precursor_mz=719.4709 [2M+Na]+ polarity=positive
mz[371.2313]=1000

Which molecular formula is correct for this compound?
C20H32N2O3
Which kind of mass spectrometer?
Bruker timsTOF Pro 2
CE:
20 eV
Collision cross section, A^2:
266.9
